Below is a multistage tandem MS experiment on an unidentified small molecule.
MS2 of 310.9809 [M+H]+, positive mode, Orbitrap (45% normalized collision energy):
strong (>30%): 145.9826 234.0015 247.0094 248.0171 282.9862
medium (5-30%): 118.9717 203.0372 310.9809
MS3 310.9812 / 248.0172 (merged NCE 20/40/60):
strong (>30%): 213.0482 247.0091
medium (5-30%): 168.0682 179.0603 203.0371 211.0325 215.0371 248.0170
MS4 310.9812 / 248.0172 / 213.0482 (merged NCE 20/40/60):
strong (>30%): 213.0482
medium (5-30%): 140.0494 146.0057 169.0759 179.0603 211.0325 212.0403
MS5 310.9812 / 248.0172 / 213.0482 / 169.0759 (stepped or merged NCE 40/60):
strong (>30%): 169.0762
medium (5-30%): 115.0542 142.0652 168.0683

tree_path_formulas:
C13H9Cl2N2OS+, minus CClO gives C12H9ClN2S+, minus Cl gives C12H9N2S+, minus CS gives C11H9N2+
Based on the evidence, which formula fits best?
C13H8Cl2N2OS
Tentative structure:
O=C1CN=C(c2ccccc2Cl)c2cc(Cl)sc2N1
